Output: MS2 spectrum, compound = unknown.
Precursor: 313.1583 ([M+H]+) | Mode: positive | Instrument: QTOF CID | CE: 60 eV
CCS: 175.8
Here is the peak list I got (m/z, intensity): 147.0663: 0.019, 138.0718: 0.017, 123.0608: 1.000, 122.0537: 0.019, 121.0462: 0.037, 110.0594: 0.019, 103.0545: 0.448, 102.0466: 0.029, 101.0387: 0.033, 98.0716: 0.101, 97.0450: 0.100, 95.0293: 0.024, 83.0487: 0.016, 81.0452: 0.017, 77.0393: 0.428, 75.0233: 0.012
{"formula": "C16H17FN6", "smiles": "c1c(CNc2cc(-n3nc(C)cc3N)ncn2)ccc(C)c1F"}
